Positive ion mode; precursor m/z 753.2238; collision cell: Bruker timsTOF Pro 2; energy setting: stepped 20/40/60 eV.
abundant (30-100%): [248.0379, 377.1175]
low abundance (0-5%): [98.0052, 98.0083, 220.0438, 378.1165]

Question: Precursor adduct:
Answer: [2M+H]+
Question: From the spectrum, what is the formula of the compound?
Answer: C18H20N2O5S
Question: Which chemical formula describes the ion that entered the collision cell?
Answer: C36H41N4O10S2+
Question: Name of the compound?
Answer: 1-{3-methoxy-4-[(1,3-thiazol-4-yl)methoxy]benzoyl}piperidine-3-carboxylic acid
Question: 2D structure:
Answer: COc1cc(C(=O)N2CCCC(C(=O)O)C2)ccc1OCc1cscn1
